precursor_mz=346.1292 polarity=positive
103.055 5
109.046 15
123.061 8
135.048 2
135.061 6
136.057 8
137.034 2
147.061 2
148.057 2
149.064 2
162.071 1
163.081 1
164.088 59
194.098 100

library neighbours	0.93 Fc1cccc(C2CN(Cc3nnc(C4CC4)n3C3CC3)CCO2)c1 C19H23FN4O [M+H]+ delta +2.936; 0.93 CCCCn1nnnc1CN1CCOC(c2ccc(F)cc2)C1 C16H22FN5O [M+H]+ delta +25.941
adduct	[M+H]+
formula	C14H15F4N5O
smiles	Fc1ccccc1C1CN(Cc2nnnn2CC(F)(F)F)CCO1
name	2-(2-fluorophenyl)-4-{[1-(2,2,2-trifluoroethyl)-1H-1,2,3,4-tetrazol-5-yl]methyl}morpholine
instrument	Bruker timsTOF Pro 2
collision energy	40 eV
ccs	173.3
